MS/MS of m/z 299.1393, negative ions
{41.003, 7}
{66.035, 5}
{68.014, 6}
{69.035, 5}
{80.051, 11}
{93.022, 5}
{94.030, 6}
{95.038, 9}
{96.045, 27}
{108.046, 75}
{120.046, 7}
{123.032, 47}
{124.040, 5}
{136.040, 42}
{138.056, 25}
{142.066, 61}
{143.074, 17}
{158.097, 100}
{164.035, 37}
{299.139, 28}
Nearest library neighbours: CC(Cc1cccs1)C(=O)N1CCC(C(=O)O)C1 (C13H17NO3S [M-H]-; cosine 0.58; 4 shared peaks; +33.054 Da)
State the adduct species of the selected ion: [M-H]-
Possible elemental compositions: C14H24ClF3O (-0.7 ppm), C17H20N2O3 (-2.7 ppm), C9H22ClFN6O2 (-3.7 ppm); 14 CHNOPSFCl formulas within 5 ppm
Give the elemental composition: C17H20N2O3
Peak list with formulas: 158.097 C11H12N-; 142.066 C10H8N-; 108.046 C6H6NO-
Compound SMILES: Cc1[nH]ccc(=O)c1OCC(=O)Nc1ccc(C(C)C)cc1
Which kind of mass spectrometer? Orbitrap ID-X, MSn scans merged into one pseudo-MS2
CE: merged NCE 20/30/40/60
